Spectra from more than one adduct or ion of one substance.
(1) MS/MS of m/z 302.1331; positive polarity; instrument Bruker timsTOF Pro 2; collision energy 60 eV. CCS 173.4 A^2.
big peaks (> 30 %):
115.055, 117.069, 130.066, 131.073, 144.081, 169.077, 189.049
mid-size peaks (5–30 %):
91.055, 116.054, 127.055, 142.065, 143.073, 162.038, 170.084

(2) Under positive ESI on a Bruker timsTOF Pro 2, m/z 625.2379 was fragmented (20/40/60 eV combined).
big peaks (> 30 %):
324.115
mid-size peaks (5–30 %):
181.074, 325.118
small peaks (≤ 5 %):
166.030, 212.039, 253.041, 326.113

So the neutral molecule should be 301.1258 from 302.1331 as [M+H]+; 301.1243 from 625.2379 as [2M+Na]+.
Question: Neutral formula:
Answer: C16H19N3OS
Question: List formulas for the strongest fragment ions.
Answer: from the [2M+Na]+ precursor, 324.115 C16H19N3NaOS+; 181.074 C10H10N2Na+
Question: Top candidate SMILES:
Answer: Cc1cccc(-n2ccnc2SCC(=O)N2CCCC2)c1
